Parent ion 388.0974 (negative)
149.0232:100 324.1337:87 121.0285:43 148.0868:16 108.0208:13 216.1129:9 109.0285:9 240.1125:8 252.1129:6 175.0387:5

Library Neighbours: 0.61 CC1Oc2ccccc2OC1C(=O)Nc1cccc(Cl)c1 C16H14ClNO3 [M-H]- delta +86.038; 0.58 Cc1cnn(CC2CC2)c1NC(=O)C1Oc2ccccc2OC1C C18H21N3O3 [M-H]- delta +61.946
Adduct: [M-H]-
Formula: C18H19N3O5S
Precursor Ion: C18H18N3O5S-
Smiles: CC1Oc2ccccc2OC1C(=O)Nc1ccc2c(c1)N(C)S(=O)(=O)N2C
Instrument: Orbitrap ID-X
Collision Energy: NCE 20%
